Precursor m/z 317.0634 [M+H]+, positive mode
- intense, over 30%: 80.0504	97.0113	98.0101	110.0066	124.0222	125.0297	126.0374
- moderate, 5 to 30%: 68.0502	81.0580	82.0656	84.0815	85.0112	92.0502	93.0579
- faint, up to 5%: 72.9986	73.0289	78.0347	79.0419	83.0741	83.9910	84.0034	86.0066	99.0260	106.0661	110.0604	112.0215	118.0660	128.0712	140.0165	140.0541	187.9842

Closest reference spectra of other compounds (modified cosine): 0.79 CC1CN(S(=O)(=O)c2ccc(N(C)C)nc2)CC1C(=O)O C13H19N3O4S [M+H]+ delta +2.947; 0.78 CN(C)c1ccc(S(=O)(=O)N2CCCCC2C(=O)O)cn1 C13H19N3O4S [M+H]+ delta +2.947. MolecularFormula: C12H16N2O4S2. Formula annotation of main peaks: 126.0374 C6H8NS+, 125.0297 C6H7NS+, 124.0222 C6H6NS+, 110.0066 C5H4NS+, 80.0504 C5H6N+. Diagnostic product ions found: 84.0815 = tetrahydropyridinium (piperidine type). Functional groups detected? carboxylic acid; sulfonamide; piperidine; thiazole. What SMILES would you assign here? O=C(O)C1CCCN(S(=O)(=O)c2cnc(C3CC3)s2)C1. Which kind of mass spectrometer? Bruker timsTOF Pro 2. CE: 60 eV. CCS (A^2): 166.9.
